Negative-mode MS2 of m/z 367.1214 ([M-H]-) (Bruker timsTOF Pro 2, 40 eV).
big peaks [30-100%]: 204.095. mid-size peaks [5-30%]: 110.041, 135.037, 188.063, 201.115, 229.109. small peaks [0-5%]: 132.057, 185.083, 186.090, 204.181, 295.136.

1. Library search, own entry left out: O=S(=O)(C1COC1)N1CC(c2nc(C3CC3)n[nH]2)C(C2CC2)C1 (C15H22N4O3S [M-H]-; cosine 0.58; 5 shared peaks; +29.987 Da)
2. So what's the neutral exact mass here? 368.1285
3. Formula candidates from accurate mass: C19H17FN4O3 (+0.6 ppm), C20H21N2O3P (-0.8 ppm), C11H18F6N4O3 (+1.0 ppm); 104 CHNOPSFCl formulas within 10 ppm
4. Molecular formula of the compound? C19H17FN4O3
5. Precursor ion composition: C19H16FN4O3-
6. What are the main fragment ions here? 229.109 C12H13N4O-, 204.095 C11H11FN3-, 201.115 C11H13N4-
7. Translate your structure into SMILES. CC(C)c1nc(C(=O)Nc2ccccc2C(=O)O)nn1-c1cccc(F)c1
